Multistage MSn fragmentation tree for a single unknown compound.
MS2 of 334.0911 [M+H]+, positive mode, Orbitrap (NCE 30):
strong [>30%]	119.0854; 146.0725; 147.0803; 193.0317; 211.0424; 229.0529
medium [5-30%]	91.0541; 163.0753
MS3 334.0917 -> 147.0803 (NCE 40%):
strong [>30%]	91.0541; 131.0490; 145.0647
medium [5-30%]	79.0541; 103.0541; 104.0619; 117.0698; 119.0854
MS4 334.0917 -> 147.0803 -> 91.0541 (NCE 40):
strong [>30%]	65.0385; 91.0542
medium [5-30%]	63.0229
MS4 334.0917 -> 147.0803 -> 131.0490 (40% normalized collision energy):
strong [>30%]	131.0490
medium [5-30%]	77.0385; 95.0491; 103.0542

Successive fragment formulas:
C14H18F2NO4S+ -(C4H7F2NO3S)-> C10H11O+ -(C3H4O)-> C7H7+
C14H18F2NO4S+ -(C4H7F2NO3S)-> C10H11O+ -(CH4)-> C9H7O+
{"formula": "C14H17F2NO4S", "name": "3-(difluoromethoxy)-1-[(2,2-dimethyl-2,3-dihydro-1-benzofuran-7-yl)sulfonyl]azetidine", "smiles": "CC1(C)Cc2cccc(S(=O)(=O)N3CC(OC(F)F)C3)c2O1"}
